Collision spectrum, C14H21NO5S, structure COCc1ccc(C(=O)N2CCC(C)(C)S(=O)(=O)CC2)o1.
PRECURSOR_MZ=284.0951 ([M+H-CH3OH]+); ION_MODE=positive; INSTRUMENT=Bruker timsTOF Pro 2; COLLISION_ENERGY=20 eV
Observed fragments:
m/e:
284.096, 256.102, 164.071, 136.076, 81.034
RA:
100, 13, 3, 3, 64
annotation:
C13H18NO4S+, C12H18NO3S+, C9H10NO2+, C8H10NO+, C5H5O+
